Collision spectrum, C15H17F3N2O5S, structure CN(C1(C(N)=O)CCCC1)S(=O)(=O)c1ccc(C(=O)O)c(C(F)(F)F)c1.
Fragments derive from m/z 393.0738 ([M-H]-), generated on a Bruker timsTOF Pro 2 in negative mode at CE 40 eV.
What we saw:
349.084:63 285.122:280 238.015:377 237.007:110 207.981:999 174.053:47 160.038:413 145.027:157 144.019:645 141.103:216
CCS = 184.1
